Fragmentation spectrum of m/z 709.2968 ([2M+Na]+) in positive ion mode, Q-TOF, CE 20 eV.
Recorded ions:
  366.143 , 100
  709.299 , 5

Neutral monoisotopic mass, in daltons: 343.1532. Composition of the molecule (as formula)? C18H21N3O4.
